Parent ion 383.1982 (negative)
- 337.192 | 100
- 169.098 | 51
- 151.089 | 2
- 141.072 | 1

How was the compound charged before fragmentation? [M+HCOO]-
Q: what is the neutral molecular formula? C21H26N2O2
Formula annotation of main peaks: 337.192 C21H25N2O2-; 169.098 C8H13N2O2-
Losses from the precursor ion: CH2O2 (formic acid from the adduct) to 337.192
Note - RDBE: 10
What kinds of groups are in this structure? amide, benzene ring
Q: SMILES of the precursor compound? CC(Cc1ccc2ccccc2c1)NC(=O)CCCNC(=O)C1CC1
Which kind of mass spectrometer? Bruker timsTOF Pro 2
CE: 20 eV
Collision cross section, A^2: 195.3
